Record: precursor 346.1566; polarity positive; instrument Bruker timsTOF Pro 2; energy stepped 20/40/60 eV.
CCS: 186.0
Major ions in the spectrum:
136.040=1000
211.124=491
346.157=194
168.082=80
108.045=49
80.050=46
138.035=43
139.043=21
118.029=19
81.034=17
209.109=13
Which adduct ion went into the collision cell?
[M+H]+
What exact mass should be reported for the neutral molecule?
345.1489
Formulas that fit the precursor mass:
C18H20FN3O3 (+1.3 ppm), C14H19N9S (+2.6 ppm), C11H23N9S2 (-7.1 ppm), C11H25F2N5OS2 (+7.1 ppm); 59 CHNOPSFCl formulas within 10 ppm
Elemental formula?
C18H20FN3O3
What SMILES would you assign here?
c1(F)ccc(N2CCN(C(=O)c3c[nH]c(=O)cc3C)CC2)c(OC)c1
Identify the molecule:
5-[4-(4-fluoro-2-methoxyphenyl)piperazine-1-carbonyl]-4-methyl-1,2-dihydropyridin-2-one
